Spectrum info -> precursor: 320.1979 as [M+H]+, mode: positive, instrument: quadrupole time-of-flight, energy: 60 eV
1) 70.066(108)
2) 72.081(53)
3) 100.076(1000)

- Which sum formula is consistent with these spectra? C17H25N3O3
- Fragmentation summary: 100.076 C5H10NO+, 72.081 C4H10N+, 70.066 C4H8N+
- Best-matching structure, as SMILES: CC(C)CNC(=O)c1ccccc1NC(=O)CN1CCOCC1
